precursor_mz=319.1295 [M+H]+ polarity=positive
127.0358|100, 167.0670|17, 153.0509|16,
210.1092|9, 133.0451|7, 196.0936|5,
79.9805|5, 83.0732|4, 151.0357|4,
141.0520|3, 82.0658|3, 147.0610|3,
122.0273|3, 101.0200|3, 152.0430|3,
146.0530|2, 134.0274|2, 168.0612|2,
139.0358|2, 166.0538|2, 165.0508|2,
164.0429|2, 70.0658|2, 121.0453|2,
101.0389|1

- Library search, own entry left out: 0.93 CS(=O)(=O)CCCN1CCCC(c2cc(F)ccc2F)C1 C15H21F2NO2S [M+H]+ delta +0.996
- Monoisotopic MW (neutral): 318.1214
- Deduce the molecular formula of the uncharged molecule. C14H20F2N2O2S
- Which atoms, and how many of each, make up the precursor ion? C14H21F2N2O2S+
- Inferred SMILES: NS(=O)(=O)CCCN1CCCC(c2cc(F)ccc2F)C1
- Instrument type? Bruker timsTOF Pro 2
- Energy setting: 60 eV
- CCS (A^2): 170.3
